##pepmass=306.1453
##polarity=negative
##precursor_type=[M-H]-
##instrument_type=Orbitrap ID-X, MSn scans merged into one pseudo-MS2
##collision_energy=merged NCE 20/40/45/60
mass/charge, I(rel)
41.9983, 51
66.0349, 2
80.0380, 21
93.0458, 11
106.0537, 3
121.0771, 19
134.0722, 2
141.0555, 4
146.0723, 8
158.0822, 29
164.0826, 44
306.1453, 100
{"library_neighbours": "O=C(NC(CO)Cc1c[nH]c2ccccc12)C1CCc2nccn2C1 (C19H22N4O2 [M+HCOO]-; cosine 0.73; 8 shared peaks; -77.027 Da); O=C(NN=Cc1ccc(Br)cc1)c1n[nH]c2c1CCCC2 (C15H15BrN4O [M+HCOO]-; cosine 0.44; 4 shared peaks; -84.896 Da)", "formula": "C15H21N3O4", "fragments": "164.0826 C8H10N3O-, 158.0822 C7H12NO3-, 41.9983 CNO-", "smiles": "C1(CC(=O)O)(NC(=O)C2CCc3cncn3C2)CCCOC1"}
